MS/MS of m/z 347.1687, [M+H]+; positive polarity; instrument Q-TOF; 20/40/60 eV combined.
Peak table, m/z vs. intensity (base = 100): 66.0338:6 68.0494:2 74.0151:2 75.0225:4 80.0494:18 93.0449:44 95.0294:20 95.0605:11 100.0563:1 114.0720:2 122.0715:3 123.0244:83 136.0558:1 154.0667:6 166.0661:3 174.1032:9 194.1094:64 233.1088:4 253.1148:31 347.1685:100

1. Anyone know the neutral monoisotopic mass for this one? 346.1605
2. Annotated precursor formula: C18H21F2N4O+
3. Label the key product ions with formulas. 194.1094 C10H13FN3+, 123.0244 C7H4FO+, 93.0449 C5H5N2+
4. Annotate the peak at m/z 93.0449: C5H5N2+
5. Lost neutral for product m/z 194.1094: C8H8FNO
6. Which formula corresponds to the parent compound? C18H20F2N4O
7. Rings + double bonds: 10
8. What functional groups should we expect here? amide; tertiary amine; benzene ring; pyrrolidine; pyrimidine; aryl fluoride
9. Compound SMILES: CN(CC1CC(F)CN1Cc1cncnc1)C(=O)c1ccccc1F
